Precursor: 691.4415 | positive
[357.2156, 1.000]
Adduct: [2M+Na]+
Neutral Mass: 334.2256
Formula: C19H30N2O3
Instrument: Bruker timsTOF Pro 2
Collision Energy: 40 eV
Ccs: 265.5
